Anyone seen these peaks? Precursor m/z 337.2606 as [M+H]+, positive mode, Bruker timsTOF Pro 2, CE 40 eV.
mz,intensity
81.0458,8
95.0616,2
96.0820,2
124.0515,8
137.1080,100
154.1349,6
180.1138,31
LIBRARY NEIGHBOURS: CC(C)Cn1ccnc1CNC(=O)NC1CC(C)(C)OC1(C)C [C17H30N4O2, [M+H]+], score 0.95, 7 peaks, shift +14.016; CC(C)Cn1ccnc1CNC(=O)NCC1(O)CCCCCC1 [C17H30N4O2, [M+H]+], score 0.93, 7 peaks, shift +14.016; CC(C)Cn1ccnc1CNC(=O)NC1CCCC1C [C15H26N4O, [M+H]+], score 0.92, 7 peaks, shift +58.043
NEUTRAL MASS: 336.2525
FORMULA: C18H32N4O2
PRECURSOR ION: C18H33N4O2+
FRAGMENTS: 180.1138 C9H14N3O+, 154.1349 C8H16N3+, 137.1080 C8H13N2+, 124.0515 C5H6N3O+, 81.0458 C4H5N2+
GROUPS: alcohol; urea; imidazole
SMILES: CC(C)Cn1ccnc1CNC(=O)NC(C)(CO)C1CCCCC1
